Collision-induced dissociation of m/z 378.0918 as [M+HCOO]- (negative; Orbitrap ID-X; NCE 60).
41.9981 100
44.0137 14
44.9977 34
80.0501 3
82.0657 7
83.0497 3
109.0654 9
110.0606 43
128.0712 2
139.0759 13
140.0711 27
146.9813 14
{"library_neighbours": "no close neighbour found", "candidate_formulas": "C13H14F3N3O4 (-0.1 ppm), C18H17ClFNO2 (+1.2 ppm), C15H18ClF2NO3 (-2.2 ppm); 36 CHNOPSFCl formulas within 5 ppm", "formula": "C15H18ClF2NO3", "smiles": "O=C(NC(CCO)C1CCOCC1)c1cc(F)c(F)cc1Cl"}
